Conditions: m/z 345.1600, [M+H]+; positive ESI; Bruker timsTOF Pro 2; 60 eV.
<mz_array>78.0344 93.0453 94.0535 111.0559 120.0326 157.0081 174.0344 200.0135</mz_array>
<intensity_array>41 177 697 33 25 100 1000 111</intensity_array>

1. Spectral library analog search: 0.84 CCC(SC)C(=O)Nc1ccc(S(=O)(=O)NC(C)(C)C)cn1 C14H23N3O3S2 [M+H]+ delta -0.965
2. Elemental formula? C14H24N4O4S
3. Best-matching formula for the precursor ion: C14H25N4O4S+
4. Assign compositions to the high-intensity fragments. 157.0081 C5H5N2O2S+; 111.0559 C5H7N2O+; 94.0535 C5H6N2+; 93.0453 C5H5N2+; 78.0344 C5H4N+
5. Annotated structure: CCC(CO)NC(=O)Nc1ccc(S(=O)(=O)NC(C)(C)C)cn1
